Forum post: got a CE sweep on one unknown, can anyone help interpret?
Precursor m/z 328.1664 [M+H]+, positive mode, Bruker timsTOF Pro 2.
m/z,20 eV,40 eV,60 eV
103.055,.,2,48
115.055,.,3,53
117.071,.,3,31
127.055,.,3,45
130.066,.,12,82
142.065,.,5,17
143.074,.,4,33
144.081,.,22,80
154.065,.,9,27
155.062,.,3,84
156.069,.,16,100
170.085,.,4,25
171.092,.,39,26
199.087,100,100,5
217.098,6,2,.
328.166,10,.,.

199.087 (C12H11N2O+) is most intense at low collision energy but is overtaken by 156.069 (C10H8N2+) at high collision energy.
Question: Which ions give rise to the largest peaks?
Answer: 199.087 C12H11N2O+, 171.092 C11H11N2+, 170.085 C11H10N2+, 156.069 C10H8N2+, 155.062 C10H7N2+, 154.065 C11H8N+, 144.081 C10H10N+, 143.074 C10H9N+
Question: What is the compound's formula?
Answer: C18H21N3O3
Question: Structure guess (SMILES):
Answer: Cc1ccc(C(=O)NC2CCC(C(=O)O)C2)cc1-c1cnn(C)c1
